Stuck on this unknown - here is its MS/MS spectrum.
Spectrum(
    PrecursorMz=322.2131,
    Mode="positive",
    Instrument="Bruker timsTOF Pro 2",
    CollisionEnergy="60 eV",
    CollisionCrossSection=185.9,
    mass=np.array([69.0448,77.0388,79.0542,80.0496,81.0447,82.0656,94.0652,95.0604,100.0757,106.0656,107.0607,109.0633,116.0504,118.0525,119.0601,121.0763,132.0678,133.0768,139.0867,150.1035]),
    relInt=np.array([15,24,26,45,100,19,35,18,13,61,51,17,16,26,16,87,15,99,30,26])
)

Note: [M+H]+ assumed; M = 322.2131 - 1.0073 = 321.2058 Da.
Of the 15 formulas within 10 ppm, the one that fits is C17H27N3O3 (+1.8 ppm, RDBE 6).
Fragments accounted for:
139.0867 C7H11N2O+, loss of C10H17NO2
133.0768 C8H9N2+, loss of C9H19NO3
121.0763 C7H9N2+, loss of C10H19NO3
118.0525 C7H6N2+, loss of C10H22NO3
107.0607 C6H7N2+, loss of C11H21NO3
106.0656 C7H8N+, loss of C10H20N2O3
94.0652 C6H8N+, loss of C11H20N2O3
81.0447 C4H5N2+, loss of C13H23NO3
80.0496 C5H6N+, loss of C12H22N2O3
With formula C17H27N3O3, the structure that explains the spectrum is CC(C)n1cc(C2CN(C(=O)COCC3CC3)CC2CO)cn1.
